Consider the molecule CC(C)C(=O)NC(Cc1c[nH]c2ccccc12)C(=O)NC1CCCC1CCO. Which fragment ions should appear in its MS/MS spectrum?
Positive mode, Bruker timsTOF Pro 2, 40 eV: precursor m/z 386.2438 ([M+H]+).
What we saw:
95.0857(30) / 113.0964(4) / 130.0652(10) / 130.1232(17) / 132.0810(7)
144.0813(4) / 146.0601(5) / 159.0924(100) / 160.0759(3) / 169.0768(3)
170.0601(9) / 187.0874(9) / 188.0719(5) / 211.1231(4) / 229.1344(21)
239.1179(2)
